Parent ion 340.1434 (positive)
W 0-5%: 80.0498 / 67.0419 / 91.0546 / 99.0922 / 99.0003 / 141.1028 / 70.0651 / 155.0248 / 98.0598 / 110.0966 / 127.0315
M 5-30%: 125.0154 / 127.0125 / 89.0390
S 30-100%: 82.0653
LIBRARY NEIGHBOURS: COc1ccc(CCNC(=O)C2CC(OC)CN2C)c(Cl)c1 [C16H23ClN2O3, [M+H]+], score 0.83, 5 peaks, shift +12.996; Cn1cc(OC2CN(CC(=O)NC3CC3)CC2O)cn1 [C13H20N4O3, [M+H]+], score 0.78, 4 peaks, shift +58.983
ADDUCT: [M+H]+
FORMULA: C16H22ClN3O3
SMILES: COc1ccc(Cl)cc1CNC(=O)CN1CCC(NC(C)=O)C1
INSTRUMENT: Bruker timsTOF Pro 2
COLLISION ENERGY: 60 eV
CCS: 186.1
